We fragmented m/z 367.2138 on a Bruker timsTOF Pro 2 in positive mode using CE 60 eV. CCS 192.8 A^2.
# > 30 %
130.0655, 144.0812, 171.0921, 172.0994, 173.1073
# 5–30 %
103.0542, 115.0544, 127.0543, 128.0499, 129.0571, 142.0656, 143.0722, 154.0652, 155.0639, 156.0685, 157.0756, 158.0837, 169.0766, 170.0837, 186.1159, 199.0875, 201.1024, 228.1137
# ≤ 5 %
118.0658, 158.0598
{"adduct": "[M+H]+", "neutral_mass": "366.2056", "precursor_ion": "C21H27N4O2+", "fragments": "172.0994 C11H12N2+; 171.0921 C11H11N2+; 130.0655 C9H8N+", "formula": "C21H26N4O2", "smiles": "CN(C)c1cc(C(=O)N2CCC(NC(=O)C3CC3)CC2)c2ccccc2n1", "name": "N-{1-[2-(dimethylamino)quinoline-4-carbonyl]piperidin-4-yl}cyclopropanecarboxamide"}
